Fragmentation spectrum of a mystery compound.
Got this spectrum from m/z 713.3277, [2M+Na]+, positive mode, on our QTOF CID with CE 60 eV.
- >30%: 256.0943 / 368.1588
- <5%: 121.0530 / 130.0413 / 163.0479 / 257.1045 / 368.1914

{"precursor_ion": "C36H46N6NaO8+", "fragments": "368.1588 C18H23N3NaO4+, 256.0943 C13H15NNaO3+, 163.0479 C6H8N2NaO2+", "formula": "C18H23N3O4", "groups": "amide, benzene ring, morpholine", "smiles": "C1COC(c2noc(C(C)C)n2)CN1C(=O)COc1ccc(C)cc1"}
